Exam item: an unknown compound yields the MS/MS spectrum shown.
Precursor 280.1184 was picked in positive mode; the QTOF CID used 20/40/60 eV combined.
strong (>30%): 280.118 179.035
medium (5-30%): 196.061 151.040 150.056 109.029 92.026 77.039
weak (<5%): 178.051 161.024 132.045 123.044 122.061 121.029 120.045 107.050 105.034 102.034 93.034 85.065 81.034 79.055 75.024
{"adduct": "[M+H]+", "neutral_mass": "279.1107", "precursor_ion": "C14H18NO5+", "fragments": "196.061 C9H10NO4+; 179.035 C9H7O4+; 151.040 C8H7O3+; 150.056 C8H8NO2+; 77.039 C6H5+", "diagnostic_ions": "105.034 = benzoyl, 77.039 = phenyl", "formula": "C14H17NO5", "rdbe": "7", "smiles": "CC1(NC(=O)c2cccc(OCC(=O)O)c2)CCOC1"}
